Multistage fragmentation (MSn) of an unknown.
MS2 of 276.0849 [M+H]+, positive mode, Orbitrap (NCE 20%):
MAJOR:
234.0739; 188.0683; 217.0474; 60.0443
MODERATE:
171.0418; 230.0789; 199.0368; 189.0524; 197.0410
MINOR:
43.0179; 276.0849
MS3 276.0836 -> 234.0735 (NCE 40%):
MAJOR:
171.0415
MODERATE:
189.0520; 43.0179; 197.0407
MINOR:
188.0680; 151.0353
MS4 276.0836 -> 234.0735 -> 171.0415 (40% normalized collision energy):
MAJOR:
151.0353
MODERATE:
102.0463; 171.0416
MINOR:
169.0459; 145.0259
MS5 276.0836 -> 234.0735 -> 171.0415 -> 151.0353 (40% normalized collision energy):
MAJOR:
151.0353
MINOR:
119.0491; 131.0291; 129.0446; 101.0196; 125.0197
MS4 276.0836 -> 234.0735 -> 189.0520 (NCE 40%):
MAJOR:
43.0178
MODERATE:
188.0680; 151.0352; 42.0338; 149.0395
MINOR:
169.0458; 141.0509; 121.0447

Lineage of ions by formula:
C12H13F3NO3+ -(C2H2O)-> C10H11F3NO2+ -(CH5NO2)-> C9H6F3+ -(FH)-> C9H5F2+
C12H13F3NO3+ -(C2H2O)-> C10H11F3NO2+ -(CH3NO)-> C9H8F3O+
- State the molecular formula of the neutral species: C12H12F3NO3
- Report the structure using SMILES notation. CC(=O)NC(C)(C(=O)O)c1cccc(C(F)(F)F)c1
- Which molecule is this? 2-acetamido-2-[3-(trifluoromethyl)phenyl]propanoic acid
